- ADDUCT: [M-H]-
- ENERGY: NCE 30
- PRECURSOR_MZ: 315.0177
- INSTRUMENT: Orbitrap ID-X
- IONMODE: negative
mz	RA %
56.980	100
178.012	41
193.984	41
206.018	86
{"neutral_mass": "316.0253", "candidate_formulas": "C13H11ClF2N2OS (+0.3 ppm), C14H9FN4S2 (-0.9 ppm), C9H14Cl2F4O3 (-2.0 ppm); 41 CHNOPSFCl formulas within 5 ppm", "formula": "C14H9FN4S2", "precursor_ion": "C14H8FN4S2-", "fragments": "56.980 C2HS-", "smiles": "Fc1ccc(-c2nnc3n2N=C(c2cccs2)CS3)cc1"}
